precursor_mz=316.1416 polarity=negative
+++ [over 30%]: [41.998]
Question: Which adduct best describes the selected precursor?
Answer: [M-H]-
Question: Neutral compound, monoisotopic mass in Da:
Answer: 317.1488
Question: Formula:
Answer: C15H19N5O3
Question: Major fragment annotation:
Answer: 41.998 CNO-
Question: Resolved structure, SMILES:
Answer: CC(C)NC(=O)c1nc(-c2ccnc(N3CCOCC3)c2)no1
Question: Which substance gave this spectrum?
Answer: 3-[2-(MORPHOLIN-4-YL)PYRIDIN-4-YL]-N-(PROPAN-2-YL)-1,2,4-OXADIAZOLE-5-CARBOXAMIDE
Question: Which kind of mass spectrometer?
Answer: Orbitrap ID-X
Question: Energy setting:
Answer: NCE 60
